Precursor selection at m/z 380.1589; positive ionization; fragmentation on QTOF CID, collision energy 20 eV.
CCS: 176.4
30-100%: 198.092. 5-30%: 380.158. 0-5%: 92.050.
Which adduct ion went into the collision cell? [M+H]+. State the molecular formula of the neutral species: C19H20F3N3O2. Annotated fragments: 198.092 C13H12NO+, 92.050 C6H6N+. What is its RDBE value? 10. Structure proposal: O=C1CN(Cc2ccccc2OCc2cccnc2)CCN1CC(F)(F)F.
